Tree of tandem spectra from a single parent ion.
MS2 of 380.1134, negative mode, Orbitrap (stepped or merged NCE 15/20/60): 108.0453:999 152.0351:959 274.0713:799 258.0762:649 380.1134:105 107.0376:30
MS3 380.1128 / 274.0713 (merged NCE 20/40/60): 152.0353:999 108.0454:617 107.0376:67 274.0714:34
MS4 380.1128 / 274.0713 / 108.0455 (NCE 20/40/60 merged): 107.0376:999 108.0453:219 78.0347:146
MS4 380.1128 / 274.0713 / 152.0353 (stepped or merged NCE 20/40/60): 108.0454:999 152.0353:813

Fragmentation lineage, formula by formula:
C21H18NO6-, minus C7H6O gives C14H12NO5-, minus C8H6O4 gives C6H6NO-
C21H18NO6-, minus C7H6O gives C14H12NO5-, minus C7H6O2 gives C7H6NO3-
{"adduct": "[M-H]-", "formula": "C21H19NO6", "class": "Benzenoids > Benzene and substituted derivatives > Phenylmethylamines", "smiles": "O=C(O)c1cc(N(Cc2ccccc2O)Cc2cc(O)ccc2O)ccc1O", "name": "Lavendustin A"}
